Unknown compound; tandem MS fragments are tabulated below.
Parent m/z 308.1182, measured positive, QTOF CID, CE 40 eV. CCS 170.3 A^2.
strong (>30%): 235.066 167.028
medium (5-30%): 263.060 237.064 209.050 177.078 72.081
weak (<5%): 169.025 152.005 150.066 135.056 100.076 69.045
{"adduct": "[M+H]+", "formula": "C13H17N5O2S", "smiles": "COc1ccc(-n2cnnc2SC(C)C(=O)N(C)C)cn1"}
